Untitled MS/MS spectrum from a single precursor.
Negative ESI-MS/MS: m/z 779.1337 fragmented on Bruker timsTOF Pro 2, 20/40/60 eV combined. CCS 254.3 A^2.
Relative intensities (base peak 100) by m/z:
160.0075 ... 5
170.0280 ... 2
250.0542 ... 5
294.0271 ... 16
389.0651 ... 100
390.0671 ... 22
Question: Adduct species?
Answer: [2M-H]-
Question: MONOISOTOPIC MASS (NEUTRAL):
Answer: 390.0708
Question: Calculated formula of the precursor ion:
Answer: C36H35N4O8S4-
Question: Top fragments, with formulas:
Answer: 294.0271 C13H12NO3S2-; 250.0542 C12H12NO3S-; 160.0075 C5H6NO3S-
Question: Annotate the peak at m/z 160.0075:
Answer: C5H6NO3S-
Question: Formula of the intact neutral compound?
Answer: C18H18N2O4S2
Question: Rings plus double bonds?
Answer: 11
Question: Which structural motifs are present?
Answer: amide, sulfonamide, benzene ring, furan, thiophene
Question: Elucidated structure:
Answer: Cc1ccc(S(=O)(=O)NCc2ccco2)cc1C(=O)NCc1cccs1
